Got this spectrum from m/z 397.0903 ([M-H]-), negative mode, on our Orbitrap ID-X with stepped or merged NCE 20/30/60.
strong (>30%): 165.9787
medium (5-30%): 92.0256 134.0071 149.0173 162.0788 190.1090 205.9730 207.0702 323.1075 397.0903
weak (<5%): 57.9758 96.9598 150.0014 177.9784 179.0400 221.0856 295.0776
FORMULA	C18H18N6OS2
SMILES	CCN(CC)c1ncc(C#N)c(NC(=O)CSc2nc3ccccc3s2)n1
NAME	2-(1,3-benzothiazol-2-ylsulfanyl)-N-[5-cyano-2-(diethylamino)-4-pyrimidinyl]acetamide
